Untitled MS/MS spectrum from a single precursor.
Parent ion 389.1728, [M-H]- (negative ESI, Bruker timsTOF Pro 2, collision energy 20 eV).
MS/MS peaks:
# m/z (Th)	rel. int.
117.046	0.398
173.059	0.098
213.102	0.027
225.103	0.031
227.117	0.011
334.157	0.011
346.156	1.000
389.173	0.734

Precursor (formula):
C21H21N6O2-
Q: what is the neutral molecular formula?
C21H22N6O2
Unsaturation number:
14
Molecular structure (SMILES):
CC1(C(=O)NCc2nnnn2-c2ccccc2)CCCN1C(=O)c1ccccc1
